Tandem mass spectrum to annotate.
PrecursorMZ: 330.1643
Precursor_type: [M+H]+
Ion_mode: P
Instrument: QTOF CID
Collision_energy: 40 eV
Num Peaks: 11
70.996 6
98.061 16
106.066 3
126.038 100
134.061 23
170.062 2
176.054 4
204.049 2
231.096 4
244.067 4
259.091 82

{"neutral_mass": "329.1562", "precursor_ion": "C18H24N3OS+", "fragments": "259.091 C14H15N2OS+; 134.061 C8H8NO+; 126.038 C6H8NS+", "neutral_losses": "C4H9N (pyrrolidine) to 259.091", "formula": "C18H23N3OS", "rdbe": "9", "groups": "amide, aniline nitrogen, benzene ring, pyrrolidine, thiazole", "name": "N-[(2-ethyl-1,3-thiazol-4-yl)methyl]-2-methyl-4-(pyrrolidine-1-carbonyl)aniline", "smiles": "CCc1nc(CNc2ccc(C(=O)N3CCCC3)cc2C)cs1"}
